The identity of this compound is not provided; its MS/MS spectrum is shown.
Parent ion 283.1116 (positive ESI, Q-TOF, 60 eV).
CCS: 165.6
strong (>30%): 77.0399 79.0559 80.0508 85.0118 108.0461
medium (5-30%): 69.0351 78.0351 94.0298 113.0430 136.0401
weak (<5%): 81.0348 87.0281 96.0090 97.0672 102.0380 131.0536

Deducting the [M+H]+ adduct from the precursor gives 283.1116 - 1.0073 = 282.1043 Da.
Neutral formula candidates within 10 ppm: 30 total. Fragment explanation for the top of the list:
C13H18N2O3S +1.8 ppm, 100%
C8H13F3N6O2 -3.1 ppm, 93%
C9H17F2N4O2P -4.9 ppm, 93%
C7H19N6O2PS +5.5 ppm, 94%
The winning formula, C13H18N2O3S, shows a +1.8 ppm deviation and RDBE 6.
Taking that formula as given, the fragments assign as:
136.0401 C7H6NO2+, loss of C6H13NOS
113.0430 C6H9S+, loss of C7H10N2O3
85.0118 C4H5S+, loss of C9H14N2O3
80.0508 C5H6N+, loss of C8H13NO3S
69.0351 C4H5O+, loss of C9H14N2O2S
Substructure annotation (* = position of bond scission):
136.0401 *C(=O)c1ncoc1C1CC1
113.0430 *CC1(*)CCSCC1
85.0118 *CCSCC*
Our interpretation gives 5-cyclopropyl-N-[4-(hydroxymethyl)thian-4-yl]-1,3-oxazole-4-carboxamide (C13H18N2O3S): O=C(NC1(CO)CCSCC1)c1ncoc1C1CC1
